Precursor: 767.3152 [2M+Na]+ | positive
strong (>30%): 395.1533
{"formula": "C19H24N4O2S", "instrument": "Bruker timsTOF Pro 2", "collision_energy": "40 eV", "ccs": "279.2"}
